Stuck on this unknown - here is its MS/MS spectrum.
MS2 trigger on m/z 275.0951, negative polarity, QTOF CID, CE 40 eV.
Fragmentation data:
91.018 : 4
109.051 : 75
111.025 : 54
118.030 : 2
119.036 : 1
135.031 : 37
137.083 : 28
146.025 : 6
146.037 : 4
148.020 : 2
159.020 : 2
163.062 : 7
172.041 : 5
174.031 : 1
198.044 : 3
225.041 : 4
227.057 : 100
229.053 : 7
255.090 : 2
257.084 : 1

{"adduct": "[M-H]-", "fragments": "227.057 C11H7N4O2-; 137.083 C6H9N4-; 135.031 C5H3N4O-; 111.025 C6H4FO-; 109.051 C4H5N4-", "formula": "C13H13FN4O2", "smiles": "O=C(Nc1n[nH]c(C2CCC2)n1)c1ccc(O)cc1F", "name": "N-(5-cyclobutyl-1H-1,2,4-triazol-3-yl)-2-fluoro-4-hydroxybenzamide"}
